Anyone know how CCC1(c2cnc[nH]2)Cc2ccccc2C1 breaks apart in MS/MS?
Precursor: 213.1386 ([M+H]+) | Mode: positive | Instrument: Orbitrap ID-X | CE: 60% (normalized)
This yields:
m/z: 69.0448, i: 625; m/z: 81.0448, i: 213; m/z: 91.0543, i: 603; m/z: 105.0700, i: 391; m/z: 117.0700, i: 830; m/z: 130.0779, i: 239; m/z: 145.1014, i: 496; m/z: 183.0920, i: 1000
